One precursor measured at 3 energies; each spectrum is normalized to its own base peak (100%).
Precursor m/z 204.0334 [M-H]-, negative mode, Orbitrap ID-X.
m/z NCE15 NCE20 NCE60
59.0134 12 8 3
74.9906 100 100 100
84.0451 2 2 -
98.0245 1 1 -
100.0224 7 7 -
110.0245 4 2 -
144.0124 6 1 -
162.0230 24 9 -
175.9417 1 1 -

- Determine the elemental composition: C7H11NO4S
- Compound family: Carboxylic acids and derivatives / Amino acids, peptides, and analogues
- What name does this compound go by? Dacisteine
- Structure, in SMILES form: CC(=O)NC(CSC(C)=O)C(=O)O
